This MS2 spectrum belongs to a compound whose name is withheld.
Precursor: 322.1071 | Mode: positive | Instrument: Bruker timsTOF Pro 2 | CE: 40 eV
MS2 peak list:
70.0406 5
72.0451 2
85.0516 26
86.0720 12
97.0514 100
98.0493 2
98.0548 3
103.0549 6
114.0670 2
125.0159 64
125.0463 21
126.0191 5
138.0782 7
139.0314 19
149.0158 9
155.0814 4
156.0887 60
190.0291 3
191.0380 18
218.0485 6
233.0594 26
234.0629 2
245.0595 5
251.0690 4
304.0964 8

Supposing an [M+H]+ ion, M works out to 322.1071 - 1.0073 = 321.0998 Da.
Mass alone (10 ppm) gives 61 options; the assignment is C14H16ClN5O2, error +1.8 ppm, RDBE 9.
Major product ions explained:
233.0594 C11H10ClN4+, loss of C3H7NO2
156.0887 C5H10N5O+, loss of C9H7ClO
139.0314 C8H8Cl+, loss of C6H9N5O2
125.0463 C4H5N4O+, loss of C10H12ClNO
125.0159 C7H6Cl+, loss of C7H11N5O2; chlorobenzyl
97.0514 C3H5N4+, loss of C11H12ClNO2
85.0516 C2H5N4+, loss of C12H12ClNO2
Output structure c1cc(Cl)ccc1CCC(=O)Nc1ncn(CC(=O)NC)n1, formula C14H16ClN5O2.
